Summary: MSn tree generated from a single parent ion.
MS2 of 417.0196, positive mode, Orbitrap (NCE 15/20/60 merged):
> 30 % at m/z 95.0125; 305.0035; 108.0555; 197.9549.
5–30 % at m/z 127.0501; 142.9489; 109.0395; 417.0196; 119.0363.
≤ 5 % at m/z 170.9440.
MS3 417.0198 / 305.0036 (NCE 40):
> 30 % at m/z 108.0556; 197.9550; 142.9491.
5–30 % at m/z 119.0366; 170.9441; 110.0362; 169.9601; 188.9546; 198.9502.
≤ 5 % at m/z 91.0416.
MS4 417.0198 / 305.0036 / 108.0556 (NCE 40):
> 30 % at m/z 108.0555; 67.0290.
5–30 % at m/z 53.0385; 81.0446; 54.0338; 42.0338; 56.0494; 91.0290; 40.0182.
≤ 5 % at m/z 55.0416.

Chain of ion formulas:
C17H14BrN4O4+, minus C5H4O3 gives C12H10BrN4O+, minus C7H4BrNO gives C5H6N3+
What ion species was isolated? [M+H]+
Empirical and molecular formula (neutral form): C17H13BrN4O4
Enter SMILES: Cc1cc(C(=O)NN=Cc2cc(Br)ccc2OC(=O)c2ccco2)n[nH]1
